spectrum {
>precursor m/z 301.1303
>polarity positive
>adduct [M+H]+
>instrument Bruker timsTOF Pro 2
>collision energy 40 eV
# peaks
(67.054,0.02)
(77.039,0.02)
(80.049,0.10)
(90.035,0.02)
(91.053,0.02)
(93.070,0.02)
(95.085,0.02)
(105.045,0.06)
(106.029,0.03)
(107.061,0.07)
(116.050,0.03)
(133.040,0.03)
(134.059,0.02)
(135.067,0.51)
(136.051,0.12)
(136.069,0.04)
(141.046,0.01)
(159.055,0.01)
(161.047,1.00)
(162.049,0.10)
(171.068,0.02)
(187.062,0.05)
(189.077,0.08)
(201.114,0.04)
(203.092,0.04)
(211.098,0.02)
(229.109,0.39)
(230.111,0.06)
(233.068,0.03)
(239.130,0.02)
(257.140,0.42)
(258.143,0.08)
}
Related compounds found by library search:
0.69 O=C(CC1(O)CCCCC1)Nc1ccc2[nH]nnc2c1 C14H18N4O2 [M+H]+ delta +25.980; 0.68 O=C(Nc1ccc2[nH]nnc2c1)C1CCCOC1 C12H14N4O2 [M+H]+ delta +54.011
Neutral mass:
300.1222
Give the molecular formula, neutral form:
C15H16N4O3
Neutral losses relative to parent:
CO2 (carbon dioxide) to 257.140
Molecule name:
2-[(1H-1,2,3-benzotriazol-5-yl)carbamoyl]spiro[3.3]heptane-2-carboxylic acid
Proposed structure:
C1C2(CCC2)CC1(C(=O)O)C(=O)Nc1ccc2[nH]nnc2c1
